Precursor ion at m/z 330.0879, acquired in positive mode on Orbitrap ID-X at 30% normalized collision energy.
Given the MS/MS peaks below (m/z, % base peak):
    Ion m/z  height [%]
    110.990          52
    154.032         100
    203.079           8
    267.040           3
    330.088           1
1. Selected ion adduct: [M+H]+
2. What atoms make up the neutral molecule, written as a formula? C14H14F3N3OS
3. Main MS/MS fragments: 203.079 C9H10F3N2+; 154.032 C7H8NOS+; 110.990 C5H3OS+
4. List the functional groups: amide, thiophene, pyrazole, trifluoromethyl
5. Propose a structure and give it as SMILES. C(CNC(=O)c1ccsc1)n1nc(C(F)(F)F)cc1C1CC1
